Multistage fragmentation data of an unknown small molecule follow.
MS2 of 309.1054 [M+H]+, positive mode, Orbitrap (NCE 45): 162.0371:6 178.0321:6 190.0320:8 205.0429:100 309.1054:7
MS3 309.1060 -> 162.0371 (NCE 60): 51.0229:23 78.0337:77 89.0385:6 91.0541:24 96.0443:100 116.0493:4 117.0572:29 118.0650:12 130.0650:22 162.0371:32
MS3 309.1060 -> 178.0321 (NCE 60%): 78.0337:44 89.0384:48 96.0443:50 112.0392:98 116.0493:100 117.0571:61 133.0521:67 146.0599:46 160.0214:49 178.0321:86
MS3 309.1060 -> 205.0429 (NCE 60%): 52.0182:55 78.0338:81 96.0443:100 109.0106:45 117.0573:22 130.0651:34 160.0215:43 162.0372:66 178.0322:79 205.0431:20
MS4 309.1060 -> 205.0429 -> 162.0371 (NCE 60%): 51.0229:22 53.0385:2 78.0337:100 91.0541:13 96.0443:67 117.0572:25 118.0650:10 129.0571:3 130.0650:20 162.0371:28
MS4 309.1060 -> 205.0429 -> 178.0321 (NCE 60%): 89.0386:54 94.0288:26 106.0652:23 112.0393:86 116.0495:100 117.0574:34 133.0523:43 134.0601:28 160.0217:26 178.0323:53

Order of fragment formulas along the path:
C18H17N2OS+ -(C9H9NO)-> C9H8NS+
C18H17N2OS+ -(C8H8)-> C10H9N2OS+ -(CHNO)-> C9H8NS+
C18H17N2OS+ -(C8H8)-> C10H9N2OS+ -(CHN)-> C9H8NOS+
So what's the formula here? C18H16N2OS. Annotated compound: N-(1-PHENYLETHYL)-6-(THIOPHEN-2-YL)PYRIDINE-3-CARBOXAMIDE. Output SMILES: CC(NC(=O)c1ccc(-c2cccs2)nc1)c1ccccc1.
